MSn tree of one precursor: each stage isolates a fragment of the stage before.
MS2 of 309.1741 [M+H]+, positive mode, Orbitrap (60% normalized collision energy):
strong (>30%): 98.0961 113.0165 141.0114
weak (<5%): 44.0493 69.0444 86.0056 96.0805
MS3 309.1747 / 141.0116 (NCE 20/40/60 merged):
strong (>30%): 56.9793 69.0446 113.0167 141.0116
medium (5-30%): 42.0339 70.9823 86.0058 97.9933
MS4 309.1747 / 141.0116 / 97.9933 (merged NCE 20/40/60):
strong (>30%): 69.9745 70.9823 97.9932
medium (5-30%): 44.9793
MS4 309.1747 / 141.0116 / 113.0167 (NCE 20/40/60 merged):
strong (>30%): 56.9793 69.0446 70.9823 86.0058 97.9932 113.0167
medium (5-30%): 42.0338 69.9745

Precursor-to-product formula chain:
C15H25N4OS+, minus C10H20N2 gives C5H5N2OS+, minus C2H3O gives C3H2N2S+
C15H25N4OS+, minus C10H20N2 gives C5H5N2OS+, minus CO gives C4H5N2S+
{"formula": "C15H24N4OS", "smiles": "CNc1ncc(C(=O)N2CCCC(N3CCCC3)CC2)s1"}
